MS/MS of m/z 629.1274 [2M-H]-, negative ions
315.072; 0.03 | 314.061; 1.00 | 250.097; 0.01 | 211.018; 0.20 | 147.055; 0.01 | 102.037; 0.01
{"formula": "C15H13N3O3S", "fragments": "314.061 C15H12N3O3S-, 211.018 C8H7N2O3S-", "smiles": "Cc1ccc(NC(=O)c2cccc(C#N)c2)cc1S(N)(=O)=O", "instrument": "Bruker timsTOF Pro 2", "collision_energy": "20/40/60 eV combined", "ccs": "238.1"}
